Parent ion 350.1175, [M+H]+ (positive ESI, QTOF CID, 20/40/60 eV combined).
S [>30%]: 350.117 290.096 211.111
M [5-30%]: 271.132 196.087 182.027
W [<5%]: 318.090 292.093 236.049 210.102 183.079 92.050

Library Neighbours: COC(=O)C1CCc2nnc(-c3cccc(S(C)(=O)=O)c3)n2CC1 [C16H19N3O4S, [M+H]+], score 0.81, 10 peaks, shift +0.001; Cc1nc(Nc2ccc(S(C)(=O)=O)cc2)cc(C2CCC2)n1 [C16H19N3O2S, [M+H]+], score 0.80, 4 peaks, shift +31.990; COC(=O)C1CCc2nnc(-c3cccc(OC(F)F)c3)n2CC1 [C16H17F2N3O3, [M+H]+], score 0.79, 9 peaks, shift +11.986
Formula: C16H19N3O4S
Fragments: 290.096 C14H16N3O2S+, 271.132 C15H17N3O2+, 210.102 C13H12N3+, 196.087 C12H10N3+
Smiles: COC(=O)C1CCc2nnc(-c3ccc(S(C)(=O)=O)cc3)n2CC1
